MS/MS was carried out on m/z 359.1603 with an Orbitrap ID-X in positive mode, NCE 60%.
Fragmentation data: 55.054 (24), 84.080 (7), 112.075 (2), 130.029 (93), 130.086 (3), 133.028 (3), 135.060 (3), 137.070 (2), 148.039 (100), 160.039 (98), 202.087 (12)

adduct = [M+H]+
formula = C19H22N2O5
groups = carboxylic acid; amide; imide; benzene ring; pyrrolidine
smiles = CC(C)C(C(=O)N1CCC(C)(C(=O)O)C1)N1C(=O)c2ccccc2C1=O
